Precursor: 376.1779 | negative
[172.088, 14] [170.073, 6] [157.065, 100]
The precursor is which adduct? [M-H]-. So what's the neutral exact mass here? 377.1852. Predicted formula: C21H23N5O2. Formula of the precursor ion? C21H22N5O2-. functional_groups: amide, benzene ring. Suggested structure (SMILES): CC(=O)N(C)Cc1cccc(NC(=O)Cc2nnc(-c3ccccc3)n2C)c1. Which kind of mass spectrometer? Bruker timsTOF Pro 2. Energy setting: 40 eV. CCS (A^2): 213.8.
